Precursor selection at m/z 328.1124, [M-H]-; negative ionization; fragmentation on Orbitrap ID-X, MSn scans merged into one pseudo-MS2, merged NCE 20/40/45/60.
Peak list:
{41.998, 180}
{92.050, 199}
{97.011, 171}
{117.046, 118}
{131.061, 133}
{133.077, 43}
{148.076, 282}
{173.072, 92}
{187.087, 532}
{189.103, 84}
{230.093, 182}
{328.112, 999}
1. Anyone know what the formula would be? C17H19N3O2S
2. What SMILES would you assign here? CCC(=O)Nc1ccc(C(C)=NNC(=O)c2ccc(C)s2)cc1
3. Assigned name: N-{4-[(1E)-1-{2-[(5-methylthiophen-2-yl)carbonyl]hydrazinylidene}ethyl]phenyl}propanamide
